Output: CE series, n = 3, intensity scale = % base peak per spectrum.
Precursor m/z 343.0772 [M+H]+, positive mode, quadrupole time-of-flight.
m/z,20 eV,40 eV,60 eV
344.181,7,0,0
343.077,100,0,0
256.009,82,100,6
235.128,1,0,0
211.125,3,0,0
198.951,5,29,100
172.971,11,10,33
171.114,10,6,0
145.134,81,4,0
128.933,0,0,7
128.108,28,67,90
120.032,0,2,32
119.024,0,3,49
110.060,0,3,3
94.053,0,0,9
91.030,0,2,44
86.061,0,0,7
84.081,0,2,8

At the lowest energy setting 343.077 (C13H20BrN4O2+) is the base peak; at the highest, 198.951 (C6H4BrN2O+) is.
Molecular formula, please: C13H19BrN4O2
What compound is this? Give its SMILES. c1(NC(=O)NC(C)CN2CCOCC2)ccncc1Br
Chemical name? 1-(3-bromopyridin-4-yl)-3-[1-(morpholin-4-yl)propan-2-yl]urea
